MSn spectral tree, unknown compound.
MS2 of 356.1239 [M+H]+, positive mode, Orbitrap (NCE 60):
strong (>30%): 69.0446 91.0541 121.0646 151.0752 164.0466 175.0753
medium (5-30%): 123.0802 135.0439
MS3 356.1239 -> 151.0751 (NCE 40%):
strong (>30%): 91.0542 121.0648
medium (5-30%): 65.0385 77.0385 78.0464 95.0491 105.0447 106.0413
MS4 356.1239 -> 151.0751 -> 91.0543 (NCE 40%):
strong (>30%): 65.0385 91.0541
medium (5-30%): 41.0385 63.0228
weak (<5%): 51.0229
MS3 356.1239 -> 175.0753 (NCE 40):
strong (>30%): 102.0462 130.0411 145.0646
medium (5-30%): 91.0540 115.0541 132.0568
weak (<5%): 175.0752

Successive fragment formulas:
C18H18N3O5+ -(C9H7N3O3)-> C9H11O2+ -(C2H4O2)-> C7H7+
1. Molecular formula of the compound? C18H17N3O5
2. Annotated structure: COc1ccc(OC)c(C(=O)Cn2cccc(-c3nc(C)no3)c2=O)c1
